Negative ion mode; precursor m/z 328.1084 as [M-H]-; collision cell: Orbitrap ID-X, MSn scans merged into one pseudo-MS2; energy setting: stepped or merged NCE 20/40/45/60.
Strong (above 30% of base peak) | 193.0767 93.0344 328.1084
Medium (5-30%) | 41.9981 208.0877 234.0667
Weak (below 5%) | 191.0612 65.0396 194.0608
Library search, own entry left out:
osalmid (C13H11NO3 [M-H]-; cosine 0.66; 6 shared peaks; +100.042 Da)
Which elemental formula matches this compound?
C20H15N3O2
Which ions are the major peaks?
234.0667 C14H8N3O-, 208.0877 C13H10N3-, 193.0767 C13H9N2-, 93.0344 C6H5O-, 41.9981 CNO-
Are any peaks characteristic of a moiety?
41.9981 = cyanate
Which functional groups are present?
amide, phenol, benzene ring, pyridine
Structure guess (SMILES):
O=C(NNc1c2ccccc2nc2ccccc12)c1ccc(O)cc1
